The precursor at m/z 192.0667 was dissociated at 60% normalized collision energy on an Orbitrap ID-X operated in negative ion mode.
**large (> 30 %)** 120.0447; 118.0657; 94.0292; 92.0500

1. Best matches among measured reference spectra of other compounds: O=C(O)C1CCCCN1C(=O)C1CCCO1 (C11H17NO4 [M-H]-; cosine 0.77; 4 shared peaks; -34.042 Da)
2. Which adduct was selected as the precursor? [M-H]-
3. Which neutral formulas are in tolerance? C10H11NO3 (+0.4 ppm), C8H13F2NS (+1.6 ppm), C5H12ClN5O (+4.9 ppm)
4. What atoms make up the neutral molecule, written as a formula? C10H11NO3
5. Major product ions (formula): 118.0657 C8H8N-, 94.0292 C5H4NO-, 92.0500 C6H6N-
6. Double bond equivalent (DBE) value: 6
7. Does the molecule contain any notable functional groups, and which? carboxylic acid; pyridine
8. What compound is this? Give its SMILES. O=C(O)c1ccnc(C2CCCO2)c1
